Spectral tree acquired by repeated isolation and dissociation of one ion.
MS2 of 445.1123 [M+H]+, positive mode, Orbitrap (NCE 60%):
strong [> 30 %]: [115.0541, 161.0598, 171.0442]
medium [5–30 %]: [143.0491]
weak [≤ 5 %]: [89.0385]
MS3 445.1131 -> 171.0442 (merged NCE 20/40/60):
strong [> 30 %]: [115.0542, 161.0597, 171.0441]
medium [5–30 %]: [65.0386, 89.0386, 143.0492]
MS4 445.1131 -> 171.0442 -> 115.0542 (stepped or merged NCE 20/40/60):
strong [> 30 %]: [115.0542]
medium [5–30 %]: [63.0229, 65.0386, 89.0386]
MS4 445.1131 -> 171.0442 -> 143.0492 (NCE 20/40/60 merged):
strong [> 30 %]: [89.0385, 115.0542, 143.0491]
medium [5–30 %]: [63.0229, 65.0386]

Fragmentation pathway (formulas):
C23H20ClF2N2O3+ -(C12H13ClF2N2O)-> C11H7O2+ -(C2O2)-> C9H7+
C23H20ClF2N2O3+ -(C12H13ClF2N2O)-> C11H7O2+ -(CO)-> C10H7O+
Empirical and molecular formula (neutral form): C23H19ClF2N2O3
Structure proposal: O=C(Nc1ccc(Cl)cc1)C1CN(C(=O)c2cccc(-c3ccco3)c2)CC(F)(F)C1
